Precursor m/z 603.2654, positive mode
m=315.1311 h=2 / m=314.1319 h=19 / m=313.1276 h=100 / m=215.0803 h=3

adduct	[2M+Na]+
formula	C14H18N4O3
smiles	CCc1nc(C(C)(C)NC(=O)c2ncoc2C2CC2)no1
instrument	Bruker timsTOF Pro 2
collision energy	40 eV
ccs	240.9
